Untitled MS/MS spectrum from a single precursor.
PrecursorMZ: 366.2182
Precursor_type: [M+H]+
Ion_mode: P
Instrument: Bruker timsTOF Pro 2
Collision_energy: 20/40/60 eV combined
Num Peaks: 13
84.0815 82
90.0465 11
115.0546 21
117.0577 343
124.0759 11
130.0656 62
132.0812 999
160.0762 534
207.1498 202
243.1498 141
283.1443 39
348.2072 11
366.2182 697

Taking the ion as [M+H]+, the neutral mass is 366.2182 - 1.0073 = 365.2109 Da.
35 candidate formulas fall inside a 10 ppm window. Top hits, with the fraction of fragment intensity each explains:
C19H28FN3O3 -1.5 ppm, 95%
C22H27N3O2 +1.6 ppm, 95%
C15H24FN9O +5.9 ppm, 95%
Candidate C22H27N3O2 preferred (+1.6 ppm, RDBE 11); candidates such as C19H28FN3O3 achieve the same coverage only with more heteroatom kinds.
What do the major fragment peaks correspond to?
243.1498 C15H19N2O+, loss of C7H9NO
207.1498 C12H19N2O+, loss of C10H9NO
160.0762 C10H10NO+, loss of C12H18N2O
132.0812 C9H10N+, loss of C13H18N2O2
117.0577 C8H7N+, loss of C14H21N2O2
Formula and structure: C22H27N3O2; COc1cccc(NC2CCN(C(=O)C3CCCc4cccnc43)CC2)c1
Stereochemical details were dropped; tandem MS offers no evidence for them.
